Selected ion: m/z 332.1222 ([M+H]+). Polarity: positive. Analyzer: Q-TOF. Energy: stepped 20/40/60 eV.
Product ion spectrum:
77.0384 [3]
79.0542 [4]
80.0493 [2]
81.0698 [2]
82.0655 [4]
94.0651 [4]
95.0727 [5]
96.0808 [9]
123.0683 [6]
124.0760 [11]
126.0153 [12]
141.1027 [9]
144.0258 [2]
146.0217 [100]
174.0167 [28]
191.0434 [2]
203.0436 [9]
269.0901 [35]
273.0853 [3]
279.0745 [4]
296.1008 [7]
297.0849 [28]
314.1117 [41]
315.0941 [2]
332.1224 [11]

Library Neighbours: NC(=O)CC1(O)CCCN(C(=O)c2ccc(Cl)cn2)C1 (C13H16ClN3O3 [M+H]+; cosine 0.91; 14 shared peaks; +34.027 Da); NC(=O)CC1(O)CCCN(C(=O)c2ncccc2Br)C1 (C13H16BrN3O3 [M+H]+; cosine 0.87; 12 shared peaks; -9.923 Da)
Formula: C14H16F3N3O3
Fragments: 314.1117 C14H15F3N3O2+, 297.0849 C14H12F3N2O2+, 269.0901 C13H12F3N2O+, 174.0167 C7H3F3NO+, 146.0217 C6H3F3N+
Neutral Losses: H2O (water) to 314.1117
Smiles: NC(=O)CC1(O)CCCN(C(=O)c2cccc(C(F)(F)F)n2)C1
